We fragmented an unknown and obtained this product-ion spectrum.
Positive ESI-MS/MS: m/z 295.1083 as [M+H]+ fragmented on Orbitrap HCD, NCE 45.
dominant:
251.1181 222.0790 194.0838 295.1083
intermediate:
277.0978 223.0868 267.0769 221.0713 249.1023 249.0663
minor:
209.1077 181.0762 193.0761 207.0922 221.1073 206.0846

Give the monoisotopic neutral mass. 294.1004
Precursor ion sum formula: C17H15N2O3+
Empirical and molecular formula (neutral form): C17H14N2O3
Double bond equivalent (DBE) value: 12
Class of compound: Quinolines and derivatives / Quinoline carboxylic acids
What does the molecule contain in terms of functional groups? carboxylic acid; benzene ring; pyridine
Predicted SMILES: CCn1cc(C(=O)O)c(=O)c2ccc(-c3ccncc3)cc21
Assigned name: Rosoxacin
